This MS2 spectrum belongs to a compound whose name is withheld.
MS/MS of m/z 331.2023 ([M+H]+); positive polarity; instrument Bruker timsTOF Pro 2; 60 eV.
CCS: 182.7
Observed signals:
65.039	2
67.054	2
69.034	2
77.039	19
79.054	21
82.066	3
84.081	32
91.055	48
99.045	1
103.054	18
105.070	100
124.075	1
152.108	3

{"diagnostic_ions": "91.055 = benzyl/tropylium; 84.081 = tetrahydropyridinium (piperidine type); 77.039 = phenyl", "formula": "C19H26N2O3", "rdbe": "8", "smiles": "CC1(C(=O)NC2CCN(C(=O)CCc3ccccc3)CC2)COC1", "name": "3-methyl-N-[1-(3-phenylpropanoyl)piperidin-4-yl]oxetane-3-carboxamide"}
